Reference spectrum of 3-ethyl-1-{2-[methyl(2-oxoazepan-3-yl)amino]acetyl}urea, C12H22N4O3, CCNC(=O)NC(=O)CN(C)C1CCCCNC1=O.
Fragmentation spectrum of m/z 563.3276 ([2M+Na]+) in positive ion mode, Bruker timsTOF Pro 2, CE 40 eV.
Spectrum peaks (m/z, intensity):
155.120:2 177.100:6[C8H14N2NaO+] 205.095:5[C9H14N2NaO2+] 222.122:4[C9H17N3NaO2+] 248.101:100[C10H15N3NaO3+] 293.159:26[C12H22N4NaO3+]
CCS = 240.0
